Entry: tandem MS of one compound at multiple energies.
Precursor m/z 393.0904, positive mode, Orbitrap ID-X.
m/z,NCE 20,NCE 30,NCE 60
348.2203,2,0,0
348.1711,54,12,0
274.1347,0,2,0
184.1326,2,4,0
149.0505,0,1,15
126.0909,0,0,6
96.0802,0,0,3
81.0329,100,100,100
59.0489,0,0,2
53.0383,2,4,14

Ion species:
[M+H]+
Assigned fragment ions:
81.0329 C5H5O+; 53.0383 C4H5+
Which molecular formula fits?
C21H16N2O4S
Structure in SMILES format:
o1cccc1CN(C(=O)c1ccc(C(=O)OC)cc1)c1nc2ccccc2s1
